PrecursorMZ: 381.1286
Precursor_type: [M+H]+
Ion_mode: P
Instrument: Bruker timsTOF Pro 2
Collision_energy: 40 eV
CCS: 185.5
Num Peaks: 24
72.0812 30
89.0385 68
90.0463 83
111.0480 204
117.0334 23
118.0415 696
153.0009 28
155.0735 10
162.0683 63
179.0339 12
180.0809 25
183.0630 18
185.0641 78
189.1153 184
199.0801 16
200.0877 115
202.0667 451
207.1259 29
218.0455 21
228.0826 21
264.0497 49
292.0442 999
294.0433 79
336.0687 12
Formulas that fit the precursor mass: C18H21FN2O4S (+1.9 ppm), C20H19F3O4 (-5.8 ppm), C11H21F4N4O4P (-6.1 ppm), C18H22ClFN4S (-6.4 ppm), C15H23Cl2FN4O2 (+8.2 ppm); 145 CHNOPSFCl formulas within 10 ppm. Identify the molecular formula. C18H21FN2O4S. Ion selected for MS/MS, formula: C18H22FN2O4S+. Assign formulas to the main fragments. 292.0442 C14H11FNO3S+, 189.1153 C12H15NO+, 118.0415 C8H6O+. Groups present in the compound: amide; alcohol; aniline nitrogen; sulfonamide; benzene ring; aryl fluoride. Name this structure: N-ethyl-5-[(4-fluorophenyl)sulfamoyl]-N-(2-hydroxyethyl)-2-methylbenzamide. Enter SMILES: C(C)N(CCO)C(=O)c1cc(S(=O)(=O)Nc2ccc(F)cc2)ccc1C.
